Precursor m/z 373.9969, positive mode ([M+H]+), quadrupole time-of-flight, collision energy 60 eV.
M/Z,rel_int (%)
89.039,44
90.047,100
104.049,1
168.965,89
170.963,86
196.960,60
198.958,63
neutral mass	372.9884
fragments	196.960 C8H6BrO+; 168.965 C7H6Br+; 90.047 C7H6+; 89.039 C7H5+
formula	C16H12BrN3OS
groups	amide; benzene ring; aryl bromide
smiles	Cc1ccc(C(=O)Nc2nc(-c3ccccc3)ns2)c(Br)c1
